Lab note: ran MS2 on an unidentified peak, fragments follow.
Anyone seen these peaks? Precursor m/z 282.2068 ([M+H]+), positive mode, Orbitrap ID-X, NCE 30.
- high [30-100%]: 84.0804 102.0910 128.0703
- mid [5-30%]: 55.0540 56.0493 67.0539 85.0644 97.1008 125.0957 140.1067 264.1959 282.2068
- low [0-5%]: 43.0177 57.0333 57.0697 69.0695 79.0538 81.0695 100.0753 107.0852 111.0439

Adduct [M+H]+ -> M = 282.2068 - 1.0073 = 281.1995 Da
For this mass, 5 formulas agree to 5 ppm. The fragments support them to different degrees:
C9H27N7OS -0.9 ppm, 77%
C16H27NO3 +1.5 ppm, 100%
C13H28FNO4 -2.5 ppm, 37%
m/z 128.0703 cannot arise from C9H27N7OS, but from C16H27NO3 it is readily C6H10NO2+.
The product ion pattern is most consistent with C16H27NO3 (mass error +1.5 ppm, RDBE 4).
Reading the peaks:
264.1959 C16H26NO2+, loss of water (H2O)
140.1067 C8H14NO+, loss of C8H14O2
128.0703 C6H10NO2+, loss of C10H18O
102.0910 C5H12NO+, loss of C11H16O2
84.0804 C5H10N+, loss of C11H18O3
Fragment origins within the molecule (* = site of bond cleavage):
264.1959 *CC1CCCN1C(=O)C(C)C(=O)CCCCC=CC
140.1067 *CC1CCCN1C(=O)C(*)C
128.0703 *C(=O)N1CCCC1CO
102.0910 *N1CCCC1CO
What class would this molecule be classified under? N-acylpyrrolidines
Solution: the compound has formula C16H27NO3 and SMILES CC=CCCCCC(=O)C(C)C(=O)N1CCCC1CO.
